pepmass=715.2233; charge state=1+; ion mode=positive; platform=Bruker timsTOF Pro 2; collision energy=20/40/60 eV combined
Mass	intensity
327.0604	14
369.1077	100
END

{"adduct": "[2M+Na]+", "formula": "C12H21F3N2O4S"}
